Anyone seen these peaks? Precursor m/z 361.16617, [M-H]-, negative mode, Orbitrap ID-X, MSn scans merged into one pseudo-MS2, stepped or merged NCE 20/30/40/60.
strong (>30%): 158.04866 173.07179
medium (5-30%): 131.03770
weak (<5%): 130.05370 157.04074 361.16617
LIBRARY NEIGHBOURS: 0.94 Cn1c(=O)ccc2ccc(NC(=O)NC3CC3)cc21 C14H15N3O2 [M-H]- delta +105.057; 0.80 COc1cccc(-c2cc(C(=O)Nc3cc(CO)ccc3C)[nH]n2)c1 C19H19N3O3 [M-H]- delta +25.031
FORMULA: C21H22N4O2
SMILES: Cn1c(=O)ccc2ccc(NC(=O)NCCN3CCc4ccccc43)cc21
